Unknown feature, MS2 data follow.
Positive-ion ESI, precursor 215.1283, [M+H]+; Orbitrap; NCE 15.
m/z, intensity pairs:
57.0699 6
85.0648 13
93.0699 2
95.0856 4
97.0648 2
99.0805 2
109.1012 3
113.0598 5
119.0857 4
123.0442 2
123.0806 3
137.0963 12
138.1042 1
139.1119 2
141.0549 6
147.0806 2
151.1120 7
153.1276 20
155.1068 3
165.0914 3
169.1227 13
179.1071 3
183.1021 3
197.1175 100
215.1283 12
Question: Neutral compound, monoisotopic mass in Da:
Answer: 214.1205
Question: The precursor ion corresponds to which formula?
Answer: C11H19O4+
Question: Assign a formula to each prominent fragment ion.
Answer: 197.1175 C11H17O3+, 169.1227 C10H17O2+, 153.1276 C10H17O+, 151.1120 C10H15O+, 141.0549 C7H9O3+, 137.0963 C9H13O+, 85.0648 C5H9O+, 57.0699 C4H9+
Question: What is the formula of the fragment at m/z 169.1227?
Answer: C10H17O2+
Question: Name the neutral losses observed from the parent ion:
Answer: H2O (water) to 197.1175, CH2O2 (formic acid (or H2O + CO)) to 169.1227
Question: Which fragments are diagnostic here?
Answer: 57.0699 = butyl cation
Question: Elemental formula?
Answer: C11H18O4
Question: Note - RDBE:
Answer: 3
Question: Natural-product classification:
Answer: Polyketides; Cyclic polyketides
Question: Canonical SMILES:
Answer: CCCCC(O)C1CC(OC)=CC(=O)O1
Question: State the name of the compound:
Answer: Pestalotin
